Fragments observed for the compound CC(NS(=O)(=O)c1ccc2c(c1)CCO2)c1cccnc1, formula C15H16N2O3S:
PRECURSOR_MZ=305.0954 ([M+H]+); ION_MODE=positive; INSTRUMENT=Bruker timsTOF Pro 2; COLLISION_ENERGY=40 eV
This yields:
# Faint, up to 5%
77.0390 [C6H5+],91.0542 [C7H7+],104.0492 [C7H6N+]
# Moderate, 5 to 30%
78.0339 [C5H4N+],80.0493 [C5H6N+],119.0493 [C8H7O+],135.0444,183.0112 [C8H7O3S+],305.0950 [C15H17N2O3S+]
# Intense, over 30%
79.0415 [C5H5N+],106.0653 [C7H8N+],107.0604 [C6H7N2+],121.0764 [C7H9N2+]
CCS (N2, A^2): 173.9
